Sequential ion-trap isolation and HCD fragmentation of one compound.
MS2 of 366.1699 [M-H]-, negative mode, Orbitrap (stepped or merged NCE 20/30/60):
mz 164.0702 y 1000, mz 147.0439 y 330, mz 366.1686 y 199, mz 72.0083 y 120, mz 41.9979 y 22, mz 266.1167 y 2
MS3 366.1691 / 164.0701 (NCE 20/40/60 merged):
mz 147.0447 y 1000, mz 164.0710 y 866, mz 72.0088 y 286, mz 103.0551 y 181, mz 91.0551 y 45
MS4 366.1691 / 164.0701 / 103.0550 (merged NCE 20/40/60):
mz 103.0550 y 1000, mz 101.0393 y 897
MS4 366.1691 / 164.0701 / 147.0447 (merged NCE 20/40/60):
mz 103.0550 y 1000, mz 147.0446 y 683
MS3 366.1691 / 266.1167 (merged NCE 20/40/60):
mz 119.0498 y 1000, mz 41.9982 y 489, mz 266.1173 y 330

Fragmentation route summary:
C22H24NO4-, minus C5H8O2 gives C17H16NO2-
- Suggest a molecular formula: C22H25NO4
- Compound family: Organic acids and derivatives / Carboxylic acids and derivatives
- What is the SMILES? CC1(C)CCc2cc(CC(=O)NC(Cc3ccccc3)C(=O)O)ccc2O1
